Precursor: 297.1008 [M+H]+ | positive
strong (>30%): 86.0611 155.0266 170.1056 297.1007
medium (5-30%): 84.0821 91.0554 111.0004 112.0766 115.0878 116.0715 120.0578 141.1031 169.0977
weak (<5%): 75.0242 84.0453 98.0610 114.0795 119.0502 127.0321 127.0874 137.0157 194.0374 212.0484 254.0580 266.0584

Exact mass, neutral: 296.0928. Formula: C14H17ClN2O3. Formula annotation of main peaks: 170.1056 C8H14N2O2+; 155.0266 C8H8ClO+; 116.0715 C5H10NO2+; 91.0554 C7H7+; 86.0611 C4H8NO+. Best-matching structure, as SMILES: c1ccc(Cl)c(OC(C)C(=O)N2CC(C(=O)NC)C2)c1. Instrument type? Bruker timsTOF Pro 2. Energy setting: stepped 20/40/60 eV. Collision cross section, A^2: 167.0.
